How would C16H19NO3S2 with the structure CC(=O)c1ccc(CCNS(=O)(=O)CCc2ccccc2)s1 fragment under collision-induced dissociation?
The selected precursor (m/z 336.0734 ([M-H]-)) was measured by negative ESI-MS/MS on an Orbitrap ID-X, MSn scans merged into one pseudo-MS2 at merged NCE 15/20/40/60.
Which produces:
small (up to 5%): 111.027 [C6H7S-]. medium (5 to 30%): 56.980, 97.012 [C5H5S-], 106.042, 123.999 [C6H4OS-]. large (over 30%): 96.004 [C5H4S-], 139.022 [C7H7OS-], 232.011 [C8H10NO3S2-].
